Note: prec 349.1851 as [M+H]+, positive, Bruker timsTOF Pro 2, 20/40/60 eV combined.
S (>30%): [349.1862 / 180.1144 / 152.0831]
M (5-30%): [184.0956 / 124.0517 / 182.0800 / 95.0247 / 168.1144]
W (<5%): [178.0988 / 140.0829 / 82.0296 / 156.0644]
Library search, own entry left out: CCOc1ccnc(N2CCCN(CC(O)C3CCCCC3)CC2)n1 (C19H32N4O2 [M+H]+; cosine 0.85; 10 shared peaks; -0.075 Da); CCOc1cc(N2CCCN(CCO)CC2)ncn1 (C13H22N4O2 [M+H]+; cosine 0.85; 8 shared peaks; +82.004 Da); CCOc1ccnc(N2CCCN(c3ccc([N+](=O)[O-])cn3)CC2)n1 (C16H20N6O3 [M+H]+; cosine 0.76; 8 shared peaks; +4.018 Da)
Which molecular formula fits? C15H23F3N4O2
Annotate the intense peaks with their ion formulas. 184.0956 C7H13F3NO+; 182.0800 C7H11F3NO+; 156.0644 C5H9F3NO+
Total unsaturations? 5
Can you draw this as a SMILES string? C(F)(F)(F)C(C)(O)CN1CCCN(c2nccc(OCC)n2)CC1
